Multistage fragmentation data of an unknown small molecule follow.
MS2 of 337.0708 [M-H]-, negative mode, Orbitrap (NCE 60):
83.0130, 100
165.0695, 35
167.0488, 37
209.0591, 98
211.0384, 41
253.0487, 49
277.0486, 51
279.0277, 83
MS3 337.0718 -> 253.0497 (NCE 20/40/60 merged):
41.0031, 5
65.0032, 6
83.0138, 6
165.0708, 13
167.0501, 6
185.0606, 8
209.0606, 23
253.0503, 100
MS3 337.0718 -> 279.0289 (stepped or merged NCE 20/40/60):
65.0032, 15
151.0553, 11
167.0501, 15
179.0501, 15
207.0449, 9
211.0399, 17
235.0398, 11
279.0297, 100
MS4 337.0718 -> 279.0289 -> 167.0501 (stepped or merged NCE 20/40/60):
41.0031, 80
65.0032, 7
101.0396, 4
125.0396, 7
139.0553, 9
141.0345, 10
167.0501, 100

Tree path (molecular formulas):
C19H13O6- -(C4H4O2)-> C15H9O4-
C19H13O6- -(C3H6O)-> C16H7O5-
Proposed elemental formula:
C19H14O6
Class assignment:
Neoflavones
What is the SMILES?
c12oc(=O)cc(-c3ccccc3)c1c(O)c(C(C)=O)c(O)c2C(C)=O
